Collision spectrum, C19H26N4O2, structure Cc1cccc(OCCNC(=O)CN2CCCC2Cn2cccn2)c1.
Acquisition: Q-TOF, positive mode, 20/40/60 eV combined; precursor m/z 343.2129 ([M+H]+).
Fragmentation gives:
mz_array = [68.050, 81.057, 84.081, 94.066, 96.081, 112.076, 113.072, 124.076, 137.108, 164.118, 275.175, 343.213]
intensity_array = [2, 2, 6, 2, 100, 5, 3, 3, 2, 31, 45, 62]
ann = ["C4H6N+", "C5H7N+", "C5H10N+", "C6H8N+", "C6H10N+", "C6H10NO+", "C5H9N2O+", "C7H10NO+", "C8H13N2+", "C9H14N3+", "C16H23N2O2+", "C19H27N4O2+"]
